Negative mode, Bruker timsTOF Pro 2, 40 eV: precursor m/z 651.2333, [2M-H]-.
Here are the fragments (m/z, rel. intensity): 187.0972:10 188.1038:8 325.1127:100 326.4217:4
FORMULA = C17H18N4OS
RDBE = 11
